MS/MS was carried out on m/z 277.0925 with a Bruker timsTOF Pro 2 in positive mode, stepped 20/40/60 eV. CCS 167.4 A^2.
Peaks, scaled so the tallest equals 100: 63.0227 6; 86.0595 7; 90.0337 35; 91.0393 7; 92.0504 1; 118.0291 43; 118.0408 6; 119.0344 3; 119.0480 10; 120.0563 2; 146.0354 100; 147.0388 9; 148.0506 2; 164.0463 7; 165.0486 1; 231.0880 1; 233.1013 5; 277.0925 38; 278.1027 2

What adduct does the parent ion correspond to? [M+H]+. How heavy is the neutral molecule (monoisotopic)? 276.0859. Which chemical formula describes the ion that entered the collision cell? C12H13N4O4+. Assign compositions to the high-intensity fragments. 233.1013 C11H13N4O2+, 146.0354 C7H4N3O+, 118.0408 C6H4N3+, 86.0595 C4H8NO+. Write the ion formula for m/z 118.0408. C6H4N3+. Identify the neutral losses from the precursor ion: CO2 (carbon dioxide) to 233.1013. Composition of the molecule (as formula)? C12H12N4O4. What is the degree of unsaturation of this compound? 9. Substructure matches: carboxylic acid; amide; benzene ring; morpholine. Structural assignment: O=C(O)C1COCCN1C(=O)c1ccc2[nH]nnc2c1.
